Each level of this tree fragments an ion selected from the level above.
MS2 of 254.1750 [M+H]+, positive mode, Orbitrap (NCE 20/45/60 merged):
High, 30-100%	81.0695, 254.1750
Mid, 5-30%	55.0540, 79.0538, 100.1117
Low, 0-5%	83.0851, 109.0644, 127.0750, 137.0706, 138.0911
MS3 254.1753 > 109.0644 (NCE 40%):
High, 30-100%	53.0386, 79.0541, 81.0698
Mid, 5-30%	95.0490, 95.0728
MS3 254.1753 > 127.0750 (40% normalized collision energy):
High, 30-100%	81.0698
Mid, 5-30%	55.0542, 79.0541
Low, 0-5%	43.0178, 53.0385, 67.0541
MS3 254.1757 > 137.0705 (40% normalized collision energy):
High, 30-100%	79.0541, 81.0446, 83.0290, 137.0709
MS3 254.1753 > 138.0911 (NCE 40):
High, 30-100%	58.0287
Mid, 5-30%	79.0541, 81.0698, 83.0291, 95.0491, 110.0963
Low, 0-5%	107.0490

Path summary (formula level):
C14H24NO3+ -(C7H15NO2)-> C7H9O+
C14H24NO3+ -(C7H13NO)-> C7H11O2+
C14H24NO3+ -(C6H12O2)-> C8H12NO+
- Composition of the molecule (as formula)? C14H23NO3
- Tentative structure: CC1CC(C)N(C(=O)C2CCC(C(=O)O)CC2)C1
